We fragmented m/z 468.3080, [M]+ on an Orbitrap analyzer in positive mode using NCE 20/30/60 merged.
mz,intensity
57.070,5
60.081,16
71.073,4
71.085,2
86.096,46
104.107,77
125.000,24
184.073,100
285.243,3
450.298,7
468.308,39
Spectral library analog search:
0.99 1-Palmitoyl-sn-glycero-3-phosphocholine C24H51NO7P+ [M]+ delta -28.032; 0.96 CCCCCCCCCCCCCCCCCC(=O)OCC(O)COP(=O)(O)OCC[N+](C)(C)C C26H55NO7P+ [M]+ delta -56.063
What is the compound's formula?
C22H47NO7P+
Losses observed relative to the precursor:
H2O (water) to 450.298
Any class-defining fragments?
184.073 = phosphocholine head group, 104.107 = choline, 60.081 = protonated trimethylamine, 57.070 = butyl cation
Chemical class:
Lipids and lipid-like molecules > Glycerophospholipids
Natural-product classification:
Fatty acids; Glycerophospholipids
Best-matching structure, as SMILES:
CCCCCCCCCCCCCC(=O)OCC(O)COP(=O)(O)OCC[N+](C)(C)C
What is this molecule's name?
1-Myristoyl-sn-glycero-3-phosphocholine
What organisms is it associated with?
Homo sapiens
